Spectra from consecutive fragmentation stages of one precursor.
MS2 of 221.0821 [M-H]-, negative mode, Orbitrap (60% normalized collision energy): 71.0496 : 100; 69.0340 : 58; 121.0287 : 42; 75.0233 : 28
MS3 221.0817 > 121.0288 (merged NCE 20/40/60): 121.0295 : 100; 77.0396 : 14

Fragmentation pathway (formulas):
C12H13O4- -(C5H8O2)-> C7H5O2-
formula: C12H14O4
smiles: CCCCOC(=O)c1ccccc1C(=O)O
name: Monobutyl phthalate
reported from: Oecophylla smaragdina
